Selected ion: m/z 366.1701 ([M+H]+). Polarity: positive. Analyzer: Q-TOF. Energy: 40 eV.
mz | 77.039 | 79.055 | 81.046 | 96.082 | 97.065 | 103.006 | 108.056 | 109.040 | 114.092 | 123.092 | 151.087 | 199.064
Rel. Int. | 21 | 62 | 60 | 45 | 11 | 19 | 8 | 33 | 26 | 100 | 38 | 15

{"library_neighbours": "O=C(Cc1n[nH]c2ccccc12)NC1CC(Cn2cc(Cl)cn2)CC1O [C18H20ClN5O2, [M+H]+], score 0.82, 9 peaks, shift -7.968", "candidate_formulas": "C17H24ClN5O2 (+2.7 ppm), C10H26F2N5O5P (-3.1 ppm), C10H26F3N7S2 (-4.1 ppm), C12H25Cl2N9 (+5.0 ppm), C18H27N3OS2 (+9.0 ppm); 63 CHNOPSFCl formulas within 10 ppm", "formula": "C17H24ClN5O2", "fragments": "123.092 C7H11N2+, 81.046 C4H5N2+, 79.055 C6H7+", "smiles": "CC(C)n1ccc(CC(=O)NC2CC(Cn3cc(Cl)cn3)CC2O)n1"}
